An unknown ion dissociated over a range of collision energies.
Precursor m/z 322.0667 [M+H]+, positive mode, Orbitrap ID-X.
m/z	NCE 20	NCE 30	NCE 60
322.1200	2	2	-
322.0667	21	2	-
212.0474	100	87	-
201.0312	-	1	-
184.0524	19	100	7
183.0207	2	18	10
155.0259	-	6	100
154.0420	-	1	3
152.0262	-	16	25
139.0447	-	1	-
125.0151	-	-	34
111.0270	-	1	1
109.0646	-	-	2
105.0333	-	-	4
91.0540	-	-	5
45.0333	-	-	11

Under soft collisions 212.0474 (C10H11ClNO2+) leads; under hard collisions 155.0259 (C8H8ClO+) leads.
1. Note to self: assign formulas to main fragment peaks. 212.0474 C10H11ClNO2+, 184.0524 C9H11ClNO+, 183.0207 C9H8ClO2+, 155.0259 C8H8ClO+, 152.0262 C8H7ClN+, 125.0151 C7H6Cl+, 45.0333 C2H5O+
2. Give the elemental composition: C16H16ClNO2S
3. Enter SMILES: COC(=O)C(c1ccccc1Cl)N1CCc2ccsc2C1
